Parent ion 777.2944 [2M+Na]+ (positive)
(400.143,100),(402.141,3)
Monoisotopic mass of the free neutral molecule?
377.1522
MolecularFormula:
C17H23N5O3S
Instrument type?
Bruker timsTOF Pro 2
Collision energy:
stepped 20/40/60 eV
Collision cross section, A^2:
263.1
